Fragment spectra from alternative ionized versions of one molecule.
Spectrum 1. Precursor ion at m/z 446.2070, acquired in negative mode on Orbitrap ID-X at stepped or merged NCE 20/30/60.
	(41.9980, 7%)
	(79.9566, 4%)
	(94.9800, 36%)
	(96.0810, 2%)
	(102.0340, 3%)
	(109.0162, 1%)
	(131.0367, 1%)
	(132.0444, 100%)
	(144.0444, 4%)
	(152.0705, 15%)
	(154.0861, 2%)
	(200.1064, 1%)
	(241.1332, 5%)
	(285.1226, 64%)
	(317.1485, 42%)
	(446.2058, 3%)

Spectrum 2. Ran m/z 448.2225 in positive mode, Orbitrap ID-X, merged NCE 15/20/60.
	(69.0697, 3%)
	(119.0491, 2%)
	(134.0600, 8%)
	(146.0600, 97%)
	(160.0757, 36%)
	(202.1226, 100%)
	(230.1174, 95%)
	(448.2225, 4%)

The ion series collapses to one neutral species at 447.2143 from 446.2070 as [M-H]-, 447.2152 from 448.2225 as [M+H]+.
{"formula": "C26H29N3O4", "fragments": "from the [M+H]+ precursor, 230.1174 C14H16NO2+; 202.1226 C13H16NO+; 160.0757 C10H10NO+; 146.0600 C9H8NO+; 134.0600 C8H8NO+", "class": "Organic acids and derivatives / Carboxylic acids and derivatives", "smiles": "COC(=O)C(Cc1c[nH]c2ccccc12)NC(=O)C(CC(C)C)N1Cc2ccccc2C1=O", "name": "EiM08-03966"}
